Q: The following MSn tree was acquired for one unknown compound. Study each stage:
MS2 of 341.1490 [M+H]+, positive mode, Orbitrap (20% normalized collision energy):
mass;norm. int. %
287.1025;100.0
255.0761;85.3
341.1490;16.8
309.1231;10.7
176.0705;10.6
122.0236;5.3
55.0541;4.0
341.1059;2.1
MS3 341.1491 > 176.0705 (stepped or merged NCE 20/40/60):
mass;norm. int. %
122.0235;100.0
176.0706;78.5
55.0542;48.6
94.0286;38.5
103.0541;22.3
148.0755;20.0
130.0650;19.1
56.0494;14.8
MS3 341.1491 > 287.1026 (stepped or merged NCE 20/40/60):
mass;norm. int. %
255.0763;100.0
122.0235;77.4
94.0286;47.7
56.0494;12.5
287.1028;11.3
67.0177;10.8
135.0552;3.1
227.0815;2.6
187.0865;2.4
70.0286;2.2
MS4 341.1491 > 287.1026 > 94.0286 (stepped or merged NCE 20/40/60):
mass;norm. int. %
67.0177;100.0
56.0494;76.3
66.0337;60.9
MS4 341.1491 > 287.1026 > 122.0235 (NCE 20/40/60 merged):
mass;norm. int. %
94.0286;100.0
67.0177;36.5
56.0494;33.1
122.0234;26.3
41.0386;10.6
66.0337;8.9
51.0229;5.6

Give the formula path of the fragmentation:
C19H21N2O4+ -(C9H11NO2)-> C10H10NO2+
C19H21N2O4+ -(C4H6)-> C15H15N2O4+ -(C10H11NO3)-> C5H4NO+
C19H21N2O4+ -(C4H6)-> C15H15N2O4+ -(C9H11NO2)-> C6H4NO2+
Formula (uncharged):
C19H20N2O4
Annotation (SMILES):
c1(OCC2CC2)cc(C(=O)N(C)c2ccccc2C(=O)OC)ccn1
